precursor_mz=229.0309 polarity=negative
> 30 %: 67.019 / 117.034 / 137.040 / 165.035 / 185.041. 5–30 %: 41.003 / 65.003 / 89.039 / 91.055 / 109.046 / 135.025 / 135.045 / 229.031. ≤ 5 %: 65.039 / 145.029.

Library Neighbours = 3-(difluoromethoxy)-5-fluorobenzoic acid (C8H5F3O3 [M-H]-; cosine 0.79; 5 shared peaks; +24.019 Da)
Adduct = [M-H]-
Neutral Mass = 230.0391
Formula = C10H8F2O4
Precursor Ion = C10H7F2O4-
Fragments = 185.041 C9H7F2O2-, 165.035 C9H6FO2-, 137.040 C8H6FO-, 135.045 C8H7O2-, 117.034 C8H5O-, 91.055 C7H7-, 89.039 C7H5-, 41.003 C2HO-
Neutral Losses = CO2 (carbon dioxide) to 185.041
Smiles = O1c2cc(OC(F)F)ccc2CC1C(=O)O
Name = 6-(difluoromethoxy)-2,3-dihydro-1-benzofuran-2-carboxylic acid
Instrument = Orbitrap ID-X, MSn scans merged into one pseudo-MS2
Collision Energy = NCE 20/30/40/60 merged
